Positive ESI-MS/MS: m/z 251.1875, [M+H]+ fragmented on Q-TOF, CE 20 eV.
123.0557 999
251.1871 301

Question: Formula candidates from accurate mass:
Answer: C10H23FN4O2 (-1.1 ppm), C11H27N2O2P (-3.2 ppm), C13H22N4O (+3.4 ppm), C12H26O5 (+8.8 ppm); 5 CHNOPSFCl formulas within 10 ppm
Question: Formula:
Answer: C13H22N4O
Question: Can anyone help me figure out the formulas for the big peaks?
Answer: 123.0557 C6H7N2O+
Question: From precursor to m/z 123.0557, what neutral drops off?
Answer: C7H16N2
Question: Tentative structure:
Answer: CCCN(C(=O)c1cnn(C)c1C)C1CCNC1
